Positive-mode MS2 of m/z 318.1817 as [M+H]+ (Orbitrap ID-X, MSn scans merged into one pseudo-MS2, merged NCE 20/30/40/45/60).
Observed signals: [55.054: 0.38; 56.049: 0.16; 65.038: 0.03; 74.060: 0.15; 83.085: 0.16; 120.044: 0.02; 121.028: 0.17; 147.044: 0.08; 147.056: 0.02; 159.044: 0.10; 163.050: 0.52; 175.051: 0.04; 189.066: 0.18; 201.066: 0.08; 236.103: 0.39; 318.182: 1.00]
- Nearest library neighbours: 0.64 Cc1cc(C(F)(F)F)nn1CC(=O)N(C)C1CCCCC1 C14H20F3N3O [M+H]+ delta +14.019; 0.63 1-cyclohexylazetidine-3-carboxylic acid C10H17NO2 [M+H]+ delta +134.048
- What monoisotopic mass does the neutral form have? 317.1739
- Formula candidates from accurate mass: C10H23N9OS (-0.6 ppm), C17H23N3O3 (+1.5 ppm), C15H25F2N3S (+2.2 ppm); 13 CHNOPSFCl formulas within 5 ppm
- What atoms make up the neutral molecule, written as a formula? C17H23N3O3
- Canonical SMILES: OC(CNC1CCCCC1)COc1ccc(-c2nnco2)cc1
- Best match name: 1-(cyclohexylamino)-3-[4-(1,3,4-oxadiazol-2-yl)phenoxy]propan-2-ol
